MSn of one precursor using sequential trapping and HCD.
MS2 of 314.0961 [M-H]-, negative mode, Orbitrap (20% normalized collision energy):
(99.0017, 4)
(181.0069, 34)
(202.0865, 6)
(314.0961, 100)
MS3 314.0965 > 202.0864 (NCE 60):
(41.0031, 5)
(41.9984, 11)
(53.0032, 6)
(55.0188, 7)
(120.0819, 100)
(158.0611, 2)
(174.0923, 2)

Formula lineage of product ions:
C16H16N3O2S- -(C4H4N2S)-> C12H12NO2-
Which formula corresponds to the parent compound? C16H17N3O2S
Structure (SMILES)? Cc1cc(C)cc(N2CC(C(=O)Nc3nccs3)CC2=O)c1
